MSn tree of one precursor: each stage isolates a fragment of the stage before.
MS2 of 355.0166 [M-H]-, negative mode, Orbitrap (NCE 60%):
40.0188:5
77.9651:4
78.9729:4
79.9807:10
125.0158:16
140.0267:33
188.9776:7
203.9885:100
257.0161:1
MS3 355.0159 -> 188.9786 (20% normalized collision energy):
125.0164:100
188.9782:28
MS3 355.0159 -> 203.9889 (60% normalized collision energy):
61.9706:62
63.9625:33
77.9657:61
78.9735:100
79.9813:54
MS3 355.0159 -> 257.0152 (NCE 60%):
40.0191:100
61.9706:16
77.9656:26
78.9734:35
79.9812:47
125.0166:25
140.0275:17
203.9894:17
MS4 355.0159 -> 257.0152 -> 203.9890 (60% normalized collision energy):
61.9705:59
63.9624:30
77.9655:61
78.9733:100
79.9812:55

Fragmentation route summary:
C14H12ClN2O5S- -(C7H6N2O3)-> C7H6ClO2S-
C14H12ClN2O5S- -(C7H5NO3)-> C7H7ClNO2S-
C14H12ClN2O5S- -(C4H2O3)-> C10H10ClN2O2S- -(C3H3N)-> C7H7ClNO2S-
Top-ranked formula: C14H13ClN2O5S. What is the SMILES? Cc1cc(Cl)ccc1S(=O)(=O)N1CCc2onc(C(=O)O)c2C1.
